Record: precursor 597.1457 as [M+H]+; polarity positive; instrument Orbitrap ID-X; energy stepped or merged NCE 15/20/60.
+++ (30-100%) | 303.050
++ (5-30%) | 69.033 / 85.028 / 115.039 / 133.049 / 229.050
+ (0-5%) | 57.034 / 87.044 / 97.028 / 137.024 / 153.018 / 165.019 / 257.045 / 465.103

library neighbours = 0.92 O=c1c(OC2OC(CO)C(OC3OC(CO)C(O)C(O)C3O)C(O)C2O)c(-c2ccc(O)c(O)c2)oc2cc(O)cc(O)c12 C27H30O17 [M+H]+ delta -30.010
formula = C26H28O16
smiles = O=c1c(OC2OC(CO)C(O)C(O)C2OC2OCC(O)(CO)C2O)c(-c2ccc(O)c(O)c2)oc2cc(O)cc(O)c12
main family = Asteraceae
